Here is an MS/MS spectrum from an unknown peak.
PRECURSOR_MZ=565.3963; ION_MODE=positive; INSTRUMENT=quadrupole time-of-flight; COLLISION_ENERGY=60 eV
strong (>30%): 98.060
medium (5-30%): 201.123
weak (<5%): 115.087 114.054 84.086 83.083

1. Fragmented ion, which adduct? [2M+H]+
2. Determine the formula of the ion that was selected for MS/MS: C30H53N4O6+
3. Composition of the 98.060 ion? C5H8NO+
4. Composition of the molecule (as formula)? C15H26N2O3
5. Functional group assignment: amide, lactam
6. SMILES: CCC(OC1CCCCC1)C(=O)NC1CC(=O)N(C)C1
7. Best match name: 2-(cyclohexyloxy)-N-(1-methyl-5-oxopyrrolidin-3-yl)butanamide
